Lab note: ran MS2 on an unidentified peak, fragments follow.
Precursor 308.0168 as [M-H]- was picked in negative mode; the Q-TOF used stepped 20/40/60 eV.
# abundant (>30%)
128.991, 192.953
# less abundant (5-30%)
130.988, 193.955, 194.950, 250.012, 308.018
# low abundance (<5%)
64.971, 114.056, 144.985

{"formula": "C11H13ClFNO4S", "groups": "carboxylic acid, sulfonamide, benzene ring, aryl fluoride, aryl chloride", "smiles": "CCCN(CC(=O)O)S(=O)(=O)c1cc(F)ccc1Cl", "name": "2-(N-propyl-2-chloro-5-fluorobenzenesulfonamido)acetic acid"}
